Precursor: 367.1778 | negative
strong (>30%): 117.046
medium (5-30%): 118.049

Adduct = [M+HCOO]-
Candidate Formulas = C19H22N4O (+0.7 ppm), C11H23F5N4O (+1.2 ppm), C9H20F2N10O (+2.0 ppm), C9H23FN10S (-4.9 ppm), C19H27FOS (+9.1 ppm); 25 CHNOPSFCl formulas within 10 ppm
Formula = C19H22N4O
Precursor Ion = C20H23N4O3-
Fragments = 117.046 C7H5N2-
Smiles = Cc1ccccc1CNC(=O)NCCCn1cnc2ccccc21
Name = 3-[3-(1H-1,3-benzodiazol-1-yl)propyl]-1-[(2-methylphenyl)methyl]urea
Instrument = Bruker timsTOF Pro 2
Collision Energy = 60 eV
Ccs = 193.8
